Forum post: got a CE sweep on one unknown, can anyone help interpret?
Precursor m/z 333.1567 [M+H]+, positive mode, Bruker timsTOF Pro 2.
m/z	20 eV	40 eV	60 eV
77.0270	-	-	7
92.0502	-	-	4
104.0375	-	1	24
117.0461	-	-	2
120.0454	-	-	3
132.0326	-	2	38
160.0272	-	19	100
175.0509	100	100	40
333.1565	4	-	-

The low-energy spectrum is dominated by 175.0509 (C9H7N2O2+), the high-energy spectrum by 160.0272 (C8H4N2O2+).
Formula	C16H20N4O4
Smiles	COc1cccn2ncc(C(=O)N3CCC(OC(=O)N(C)C)C3)c12
Name	1-{4-methoxypyrazolo[1,5-a]pyridine-3-carbonyl}pyrrolidin-3-yl N,N-dimethylcarbamate
